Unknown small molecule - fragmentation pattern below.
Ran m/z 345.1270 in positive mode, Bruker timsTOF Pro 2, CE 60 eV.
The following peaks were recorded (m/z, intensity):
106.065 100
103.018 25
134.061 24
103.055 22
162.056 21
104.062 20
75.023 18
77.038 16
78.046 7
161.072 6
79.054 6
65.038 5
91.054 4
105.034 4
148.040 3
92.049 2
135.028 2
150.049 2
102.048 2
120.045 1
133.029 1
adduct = [M+H]+
formula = C18H20N2O3S
smiles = CNC(=O)c1cccc(C(=O)NC(CS(C)=O)c2ccccc2)c1
name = N1-(2-methanesulfinyl-1-phenylethyl)-N3-methylbenzene-1,3-dicarboxamide
